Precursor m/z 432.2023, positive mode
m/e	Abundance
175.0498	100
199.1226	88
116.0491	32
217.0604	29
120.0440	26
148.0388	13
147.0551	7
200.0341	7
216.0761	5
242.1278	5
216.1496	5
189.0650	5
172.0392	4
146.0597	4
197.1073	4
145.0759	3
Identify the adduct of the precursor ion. [M+H]+. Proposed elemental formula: C24H25N5O3. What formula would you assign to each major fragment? 199.1226 C13H15N2+; 175.0498 C9H7N2O2+; 116.0491 C8H6N+. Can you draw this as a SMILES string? N#Cc1ccc(CN2CCC(NC(=O)CC3NC(=O)c4ccccc4NC3=O)CC2)cc1. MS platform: Orbitrap ID-X. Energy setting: NCE 45.
